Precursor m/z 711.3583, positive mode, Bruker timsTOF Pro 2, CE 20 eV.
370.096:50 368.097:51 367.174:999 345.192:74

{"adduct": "[2M+Na]+", "neutral_mass": "344.1848", "formula": "C18H24N4O3"}
